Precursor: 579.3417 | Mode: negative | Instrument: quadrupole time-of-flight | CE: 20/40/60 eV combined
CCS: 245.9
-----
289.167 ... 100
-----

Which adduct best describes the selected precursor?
[2M-H]-
Formula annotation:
C15H22N4O2
Top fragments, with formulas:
289.167 C15H21N4O2-
